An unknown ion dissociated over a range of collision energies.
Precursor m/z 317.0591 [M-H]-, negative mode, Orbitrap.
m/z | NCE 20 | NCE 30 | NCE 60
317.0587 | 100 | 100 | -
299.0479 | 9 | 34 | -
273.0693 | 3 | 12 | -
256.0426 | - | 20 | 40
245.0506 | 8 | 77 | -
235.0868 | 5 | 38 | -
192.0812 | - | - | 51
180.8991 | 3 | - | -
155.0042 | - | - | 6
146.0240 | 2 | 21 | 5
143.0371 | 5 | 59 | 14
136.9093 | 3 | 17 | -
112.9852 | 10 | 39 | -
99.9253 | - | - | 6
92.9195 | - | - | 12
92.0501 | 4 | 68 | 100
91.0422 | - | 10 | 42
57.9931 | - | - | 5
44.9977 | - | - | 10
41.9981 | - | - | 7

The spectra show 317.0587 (C15H13N2O4S-) as the strongest signal at low energy, with 92.0501 (C6H6N-) taking its place at high energy.
1. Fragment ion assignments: 299.0479 C15H11N2O3S-; 273.0693 C14H13N2O2S-; 256.0426 C14H10NO2S-; 92.0501 C6H6N-; 91.0422 C6H5N-; 44.9977 CHO2-
2. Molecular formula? C15H14N2O4S
3. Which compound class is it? Phenylpropanoids and polyketides / Cinnamic acids and derivatives
4. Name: Belinostat
5. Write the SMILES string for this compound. O=C(C=Cc1cccc(S(=O)(=O)Nc2ccccc2)c1)NO
